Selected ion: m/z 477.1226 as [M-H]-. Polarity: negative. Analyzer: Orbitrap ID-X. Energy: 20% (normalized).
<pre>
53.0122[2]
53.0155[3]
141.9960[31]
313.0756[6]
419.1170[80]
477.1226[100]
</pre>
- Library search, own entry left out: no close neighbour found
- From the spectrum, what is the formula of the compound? C24H22N4O5S
- Composition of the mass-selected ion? C24H21N4O5S-
- Assign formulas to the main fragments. 419.1170 C22H19N4O3S-, 313.0756 C15H13N4O2S-
- Determine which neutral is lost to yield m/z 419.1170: C2H2O2
- Which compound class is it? Organoheterocyclic compounds > Azoles > Pyrazoles
- What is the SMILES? O=C(O)COc1cccc(CN(Cc2ccc(-n3cccn3)cc2)S(=O)(=O)c2cccnc2)c1
- Compound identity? Taprenepag
